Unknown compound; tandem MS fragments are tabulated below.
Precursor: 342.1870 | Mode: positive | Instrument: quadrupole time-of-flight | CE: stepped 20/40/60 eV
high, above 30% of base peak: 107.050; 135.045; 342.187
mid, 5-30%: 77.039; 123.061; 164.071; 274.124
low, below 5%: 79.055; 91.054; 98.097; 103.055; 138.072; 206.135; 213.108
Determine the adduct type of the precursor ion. [M+H]+
From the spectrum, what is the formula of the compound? C21H24FNO2
Proposed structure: O=C(O)c1ccc(CN(CCc2cccc(F)c2)C2CCCC2)cc1
